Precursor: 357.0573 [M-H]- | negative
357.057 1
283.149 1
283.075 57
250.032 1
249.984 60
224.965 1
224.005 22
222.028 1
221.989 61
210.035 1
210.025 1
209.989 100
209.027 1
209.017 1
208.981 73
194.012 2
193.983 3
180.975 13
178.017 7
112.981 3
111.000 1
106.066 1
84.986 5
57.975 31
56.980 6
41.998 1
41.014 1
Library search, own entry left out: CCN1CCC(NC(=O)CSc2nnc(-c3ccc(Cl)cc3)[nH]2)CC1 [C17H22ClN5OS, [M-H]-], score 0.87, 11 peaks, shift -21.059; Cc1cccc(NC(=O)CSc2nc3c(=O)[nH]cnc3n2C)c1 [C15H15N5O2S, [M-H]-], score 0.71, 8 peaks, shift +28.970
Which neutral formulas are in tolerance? C13H14N2O10 (-0.7 ppm), C17H15ClN4OS (-2.6 ppm), C10H14F4N6S2 (-3.3 ppm); 73 CHNOPSFCl formulas within 5 ppm
Which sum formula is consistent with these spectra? C17H15ClN4OS
Key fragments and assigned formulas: 249.984 C10H5ClN3OS-, 221.989 C9H5ClN3S-, 209.989 C8H5ClN3S-
Give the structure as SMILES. Cc1ccccc1NC(=O)CSc1n[nH]c(-c2ccc(Cl)cc2)n1
MS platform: Orbitrap ID-X
Which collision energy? NCE 45
